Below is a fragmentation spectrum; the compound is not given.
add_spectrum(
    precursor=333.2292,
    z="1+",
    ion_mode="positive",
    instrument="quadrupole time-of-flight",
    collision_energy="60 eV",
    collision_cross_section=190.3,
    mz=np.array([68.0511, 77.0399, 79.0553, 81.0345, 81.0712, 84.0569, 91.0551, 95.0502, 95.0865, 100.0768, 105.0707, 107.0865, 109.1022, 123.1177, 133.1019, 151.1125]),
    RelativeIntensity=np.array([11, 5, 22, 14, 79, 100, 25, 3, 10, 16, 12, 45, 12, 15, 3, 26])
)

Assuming [M+H]+, what neutral mass results? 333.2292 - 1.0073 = 332.2219 Da.
With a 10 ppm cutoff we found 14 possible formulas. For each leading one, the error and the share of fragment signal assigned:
C15H29FN4O3 -1.3 ppm, 87%
C18H28N4O2 +2.1 ppm, 97%
C16H33N2O3P -2.9 ppm, 86%
C11H25FN10O +6.7 ppm, 97%
Parsimony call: C18H28N4O2 (+2.1 ppm, RDBE 7) beats C11H25FN10O, which covers the fragments equally but needs more heteroatom kinds.
What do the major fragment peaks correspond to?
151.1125 C10H15O+, loss of C8H14N4O
107.0865 C8H11+, loss of C10H18N4O2
100.0768 C5H10NO+, loss of C13H19N3O
91.0551 C7H7+, loss of C11H22N4O2
84.0569 C3H6N3+, loss of C15H23NO2
81.0712 C6H9+, loss of C12H20N4O2
79.0553 C6H7+, loss of C12H22N4O2
The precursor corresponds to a C18H28N4O2 species with structure C1CC(=CC(=O)N2CC(OC)CC2c2nncn2C)CCC1(C)C.
